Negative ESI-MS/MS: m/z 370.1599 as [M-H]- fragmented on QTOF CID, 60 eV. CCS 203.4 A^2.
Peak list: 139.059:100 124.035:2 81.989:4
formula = C20H25N3O2S
smiles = CC(C)(C)c1ccc(C(=O)NC2CCN(C(=O)c3ccncc3)CC2)s1
